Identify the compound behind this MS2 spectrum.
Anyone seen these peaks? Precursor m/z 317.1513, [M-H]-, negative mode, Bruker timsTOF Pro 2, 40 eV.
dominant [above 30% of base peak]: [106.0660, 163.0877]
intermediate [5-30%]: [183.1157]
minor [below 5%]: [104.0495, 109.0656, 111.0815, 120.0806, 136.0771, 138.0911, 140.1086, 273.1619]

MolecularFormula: C17H22N2O4
Chemical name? 2-methyl-5-[2-(2-oxoazocan-1-yl)acetamido]benzoic acid
Suggested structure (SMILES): Cc1ccc(NC(=O)CN2CCCCCCC2=O)cc1C(=O)O
